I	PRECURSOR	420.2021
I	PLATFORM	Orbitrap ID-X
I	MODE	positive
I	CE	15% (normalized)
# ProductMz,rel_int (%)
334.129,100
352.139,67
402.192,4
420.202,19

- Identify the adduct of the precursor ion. [M+H]+
- Molecular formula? C22H29NO7
- What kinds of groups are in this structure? carboxylic acid, lactam, methoxy, benzene ring, prenyl
- In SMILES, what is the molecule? c1(OCC=C(C)C)c(C)c(OC)c(C(=O)O)c2c1CN(C(C(=O)O)C(C)CC)C2=O
